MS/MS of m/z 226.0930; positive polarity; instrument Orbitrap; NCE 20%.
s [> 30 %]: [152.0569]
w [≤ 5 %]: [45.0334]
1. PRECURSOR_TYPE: [M+H]+
2. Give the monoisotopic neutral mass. 225.0862
3. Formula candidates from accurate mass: C8H19NO2S2 (0.0 ppm), C8H11N5O3 (-2.1 ppm), C7H15NO7 (+3.9 ppm); 4 CHNOPSFCl formulas within 5 ppm
4. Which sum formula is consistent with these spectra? C8H11N5O3
5. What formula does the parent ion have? C8H12N5O3+
6. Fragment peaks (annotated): 152.0569 C5H6N5O+, 45.0334 C2H5O+
7. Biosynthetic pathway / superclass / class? Alkaloids > Pseudoalkaloids
8. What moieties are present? alcohol; imidazole; pyrimidine
9. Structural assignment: Nc1nc(=O)c2ncn(COCCO)c2[nH]1
10. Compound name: acyclovir
11. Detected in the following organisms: Epicoccum nigrum
